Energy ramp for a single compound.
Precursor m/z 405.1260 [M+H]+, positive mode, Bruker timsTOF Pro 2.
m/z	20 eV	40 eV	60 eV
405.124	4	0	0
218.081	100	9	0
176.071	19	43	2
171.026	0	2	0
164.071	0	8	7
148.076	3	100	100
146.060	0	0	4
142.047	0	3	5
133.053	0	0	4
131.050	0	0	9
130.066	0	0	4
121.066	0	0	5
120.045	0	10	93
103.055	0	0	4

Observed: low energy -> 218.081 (C12H12NO3+) base peak; high energy -> 148.076 (C9H10NO+) base peak.
Formula: C20H18F2N2O5
Smiles: CC1Oc2ccccc2N(CCC(=O)NC(C(=O)O)c2ccc(F)cc2F)C1=O
